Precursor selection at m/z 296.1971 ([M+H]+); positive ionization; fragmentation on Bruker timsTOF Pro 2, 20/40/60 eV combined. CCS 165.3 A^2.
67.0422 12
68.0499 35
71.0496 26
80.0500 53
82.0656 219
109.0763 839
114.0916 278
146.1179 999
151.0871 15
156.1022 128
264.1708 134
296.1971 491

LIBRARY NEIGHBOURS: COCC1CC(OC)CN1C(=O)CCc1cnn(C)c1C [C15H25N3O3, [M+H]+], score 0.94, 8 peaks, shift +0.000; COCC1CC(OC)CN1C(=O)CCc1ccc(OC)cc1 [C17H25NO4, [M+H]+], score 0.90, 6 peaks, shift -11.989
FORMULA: C15H25N3O3
NAME: 3-(3,5-dimethyl-1H-pyrazol-4-yl)-1-[(2S,4R)-4-methoxy-2-(methoxymethyl)pyrrolidin-1-yl]propan-1-one
SMILES: COCC1CC(OC)CN1C(=O)CCc1c(C)n[nH]c1C
